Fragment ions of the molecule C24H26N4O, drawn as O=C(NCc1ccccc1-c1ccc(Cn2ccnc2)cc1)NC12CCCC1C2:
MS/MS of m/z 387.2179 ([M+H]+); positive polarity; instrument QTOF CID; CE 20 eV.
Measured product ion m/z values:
>30%: 319.181 [C21H23N2O+] 387.219 [C24H27N4O+]
5-30%: 96.081 [C6H10N+] 179.086 [C14H11+] 196.113 [C14H14N+] 222.091 [C15H12NO+] 264.150 [C17H18N3+] 290.129 [C18H16N3O+]
<5%: 98.097 [C6H12N+] 259.149 276.175
CCS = 194.7
